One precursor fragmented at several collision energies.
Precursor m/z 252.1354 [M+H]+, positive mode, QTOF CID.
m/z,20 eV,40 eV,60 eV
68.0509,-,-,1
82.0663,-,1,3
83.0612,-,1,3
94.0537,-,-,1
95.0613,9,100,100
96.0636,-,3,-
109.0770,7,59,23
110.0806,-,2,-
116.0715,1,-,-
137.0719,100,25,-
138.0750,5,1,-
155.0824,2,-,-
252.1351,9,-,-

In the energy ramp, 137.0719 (C7H9N2O+) starts as the base peak and 95.0613 (C5H7N2+) ends as it.
What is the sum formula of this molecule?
C12H17N3O3
Please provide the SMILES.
Cn1ccc(CCC(=O)N2CCCC2C(=O)O)n1
